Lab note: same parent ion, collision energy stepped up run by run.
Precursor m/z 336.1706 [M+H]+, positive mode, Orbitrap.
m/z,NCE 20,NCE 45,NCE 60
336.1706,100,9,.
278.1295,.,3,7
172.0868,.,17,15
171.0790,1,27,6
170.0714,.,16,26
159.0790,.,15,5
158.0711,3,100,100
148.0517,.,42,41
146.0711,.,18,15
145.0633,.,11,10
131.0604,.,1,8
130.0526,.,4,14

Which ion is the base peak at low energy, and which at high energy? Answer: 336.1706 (C20H22N3O2+) and 158.0711 (C9H8N3+), respectively.
Question: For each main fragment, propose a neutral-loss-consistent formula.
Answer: 172.0868 C10H10N3+, 171.0790 C10H9N3+, 170.0714 C10H8N3+, 159.0790 C9H9N3+, 158.0711 C9H8N3+, 148.0517 C9H8O2+, 146.0711 C8H8N3+, 145.0633 C8H7N3+
Question: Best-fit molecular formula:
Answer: C20H21N3O2
Question: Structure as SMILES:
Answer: COc1cccc(C2CCN(c3ncnc4ccccc34)C2)c1OC
